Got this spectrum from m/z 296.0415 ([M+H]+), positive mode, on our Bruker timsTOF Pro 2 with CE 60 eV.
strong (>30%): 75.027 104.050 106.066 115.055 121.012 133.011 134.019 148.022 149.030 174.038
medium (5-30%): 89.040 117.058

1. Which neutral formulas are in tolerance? C12H13Cl2F2NO (0.0 ppm), C7H10ClF4N3O3 (-1.6 ppm), C13H13NO3S2 (+1.8 ppm), C9H12F2N3O2PS (-4.6 ppm), C7H13ClF3N3O2S (-9.1 ppm); 50 CHNOPSFCl formulas within 10 ppm
2. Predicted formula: C13H13NO3S2
3. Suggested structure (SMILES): CSC(C)C(=O)Nc1ccc2sc(C(=O)O)cc2c1
